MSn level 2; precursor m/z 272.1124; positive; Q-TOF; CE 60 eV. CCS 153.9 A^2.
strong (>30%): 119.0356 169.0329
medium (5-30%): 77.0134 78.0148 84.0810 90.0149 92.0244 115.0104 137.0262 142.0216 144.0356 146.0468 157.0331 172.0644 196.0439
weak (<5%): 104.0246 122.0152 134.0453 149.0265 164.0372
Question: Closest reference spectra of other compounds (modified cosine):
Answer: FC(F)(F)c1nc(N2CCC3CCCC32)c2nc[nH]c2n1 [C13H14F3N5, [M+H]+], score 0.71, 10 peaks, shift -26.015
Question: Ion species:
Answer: [M+H]+
Question: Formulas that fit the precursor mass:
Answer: C11H12F3N5 (+2.4 ppm), C13H21NOS2 (-4.9 ppm), C9H18FNO7 (-5.9 ppm), C8H19ClFN5S (+6.5 ppm); 19 CHNOPSFCl formulas within 10 ppm
Question: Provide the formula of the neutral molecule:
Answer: C11H12F3N5
Question: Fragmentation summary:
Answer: 169.0329 C6H3F2N4+, 119.0356 C5H3N4+, 84.0810 C5H10N+
Question: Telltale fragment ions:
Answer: 84.0810 = tetrahydropyridinium (piperidine type)
Question: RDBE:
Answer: 7
Question: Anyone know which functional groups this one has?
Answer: piperidine, imidazole, pyrimidine, trifluoromethyl
Question: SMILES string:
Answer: FC(F)(F)c1nc(N2CCCCC2)c2[nH]cnc2n1
